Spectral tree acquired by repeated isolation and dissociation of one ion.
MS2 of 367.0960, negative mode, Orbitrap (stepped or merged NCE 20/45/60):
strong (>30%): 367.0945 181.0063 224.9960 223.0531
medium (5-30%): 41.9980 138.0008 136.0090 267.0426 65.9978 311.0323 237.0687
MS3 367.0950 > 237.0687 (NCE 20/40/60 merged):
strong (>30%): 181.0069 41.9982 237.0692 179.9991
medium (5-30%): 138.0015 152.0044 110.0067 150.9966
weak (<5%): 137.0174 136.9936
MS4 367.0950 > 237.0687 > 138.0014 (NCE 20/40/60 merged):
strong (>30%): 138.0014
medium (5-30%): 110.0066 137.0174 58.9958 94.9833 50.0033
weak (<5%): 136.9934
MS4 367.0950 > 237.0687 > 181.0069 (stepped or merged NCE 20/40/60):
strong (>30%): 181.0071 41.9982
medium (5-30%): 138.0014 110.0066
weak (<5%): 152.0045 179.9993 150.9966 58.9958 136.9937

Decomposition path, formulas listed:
C16H19N2O6S- -(C5H6O4)-> C11H13N2O2S- -(C4H8)-> C7H5N2O2S-
Adduct	[M-H]-
Formula	C16H20N2O6S
Smiles	Cc1c(C(=O)O)sc2[nH]c(=O)n(C(C)(C)C(=O)OC(C)(C)C)c(=O)c12
